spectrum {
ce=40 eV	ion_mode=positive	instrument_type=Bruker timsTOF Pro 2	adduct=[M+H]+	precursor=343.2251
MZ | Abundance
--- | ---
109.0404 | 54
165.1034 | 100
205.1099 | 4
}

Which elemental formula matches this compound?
C18H26N6O
Which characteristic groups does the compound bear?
amide, piperidine, pyrazole, pyrimidine
Structural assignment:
Cc1c(C(=O)N2CCCC(c3ccnc(N)n3)C2)cnn1CCCC
